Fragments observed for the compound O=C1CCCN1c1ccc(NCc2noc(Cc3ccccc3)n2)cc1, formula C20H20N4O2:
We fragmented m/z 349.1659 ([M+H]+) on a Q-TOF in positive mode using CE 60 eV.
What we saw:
69.0336/12 [C4H5O+]
91.0543/54 [C7H7+]
104.0497/16 [C7H6N+]
105.0577/39 [C7H7N+]
106.0653/100 [C7H8N+]
119.0614/14 [C7H7N2+]
121.0765/42 [C7H9N2+]
131.0600/11 [C8H7N2+]
133.0767/31 [C8H9N2+]
134.0843/27 [C8H10N2+]
146.0719/29 [C8H8N3+]
159.0795/25
160.0782/22 [C10H10NO+]
161.0823/12 [C8H9N4+]
162.0922/21 [C10H12NO+]
184.0873/15
189.1033/96 [C11H13N2O+]
202.0982/75
214.0984/30 [C12H12N3O+]
215.1041/19
CCS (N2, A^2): 190.5
